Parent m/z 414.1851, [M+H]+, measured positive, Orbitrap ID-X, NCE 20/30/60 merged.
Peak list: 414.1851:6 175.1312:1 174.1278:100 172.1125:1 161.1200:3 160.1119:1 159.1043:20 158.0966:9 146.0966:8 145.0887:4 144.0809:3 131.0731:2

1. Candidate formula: C22H27N3O3S
2. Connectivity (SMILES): Cc1cc(C)c2c(c1)N(CC(=O)N1c3ccc(S(N)(=O)=O)cc3CC1C)CCC2
